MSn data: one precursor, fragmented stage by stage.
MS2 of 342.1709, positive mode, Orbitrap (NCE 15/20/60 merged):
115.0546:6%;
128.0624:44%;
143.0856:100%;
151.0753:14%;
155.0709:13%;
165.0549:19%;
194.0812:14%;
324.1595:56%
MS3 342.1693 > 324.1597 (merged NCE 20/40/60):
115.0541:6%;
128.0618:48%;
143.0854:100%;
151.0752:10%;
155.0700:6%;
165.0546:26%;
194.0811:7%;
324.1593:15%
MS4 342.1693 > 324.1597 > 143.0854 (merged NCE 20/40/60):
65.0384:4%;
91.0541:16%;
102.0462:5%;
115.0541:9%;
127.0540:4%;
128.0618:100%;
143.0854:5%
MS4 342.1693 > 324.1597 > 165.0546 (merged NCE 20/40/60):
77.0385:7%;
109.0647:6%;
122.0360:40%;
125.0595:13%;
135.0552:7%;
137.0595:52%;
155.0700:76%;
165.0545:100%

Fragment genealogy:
C20H24NO4+ -(H2O)-> C20H22NO3+ -(C9H11NO3)-> C11H11+
C20H24NO4+ -(H2O)-> C20H22NO3+ -(C11H13N)-> C9H9O3+
ADDUCT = [M+H]+
FORMULA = C20H23NO4
SMILES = COc1cc(OC)cc(C(=O)NCC2(O)CCc3ccccc3C2)c1
